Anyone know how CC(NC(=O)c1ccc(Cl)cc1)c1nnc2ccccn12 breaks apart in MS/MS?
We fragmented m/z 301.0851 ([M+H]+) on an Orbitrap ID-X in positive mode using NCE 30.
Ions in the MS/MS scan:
301.0851 30
146.0710 50
138.9944 20
134.0963 3
120.0554 100
